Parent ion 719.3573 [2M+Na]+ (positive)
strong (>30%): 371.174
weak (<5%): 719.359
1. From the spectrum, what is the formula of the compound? C22H24N2O2
2. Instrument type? Bruker timsTOF Pro 2
3. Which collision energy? 20 eV
4. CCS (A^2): 273.9
